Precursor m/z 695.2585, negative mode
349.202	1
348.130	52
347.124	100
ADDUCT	[2M-H]-
FORMULA	C17H20N2O6
INSTRUMENT	Bruker timsTOF Pro 2
COLLISION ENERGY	20 eV
CCS	242.1
